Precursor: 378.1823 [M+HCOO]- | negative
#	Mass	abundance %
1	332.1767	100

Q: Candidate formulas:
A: C21H23N3O (0.0 ppm), C13H24F5N3O (+0.4 ppm), C11H21F2N9O (+1.2 ppm), C16H23F4N3 (+3.9 ppm); 12 CHNOPSFCl formulas within 5 ppm
Q: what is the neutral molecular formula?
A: C21H23N3O
Q: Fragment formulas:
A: 332.1767 C21H22N3O-
Q: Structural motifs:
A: amide; benzene ring; piperidine; imidazole
Q: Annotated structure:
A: [nH]1c(C2CCCN(C(=O)c3ccc(C)c(C)c3)C2)nc2ccccc12
Q: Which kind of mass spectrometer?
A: Orbitrap ID-X
Q: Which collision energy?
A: NCE 20
